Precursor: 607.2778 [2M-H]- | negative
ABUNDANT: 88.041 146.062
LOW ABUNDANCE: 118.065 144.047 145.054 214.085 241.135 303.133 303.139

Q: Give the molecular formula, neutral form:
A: C16H20N2O4
Q: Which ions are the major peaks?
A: 241.135 C15H17N2O-; 146.062 C9H8NO-; 88.041 C3H6NO2-
Q: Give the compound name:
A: 2-[N-methyl-4-(2-oxo-1,2,3,4-tetrahydroquinolin-1-yl)butanamido]acetic acid
Q: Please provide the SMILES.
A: C1(=O)CCc2ccccc2N1CCCC(=O)N(C)CC(=O)O
Q: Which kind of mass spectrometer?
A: Bruker timsTOF Pro 2
Q: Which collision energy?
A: 60 eV
Q: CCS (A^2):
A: 233.8
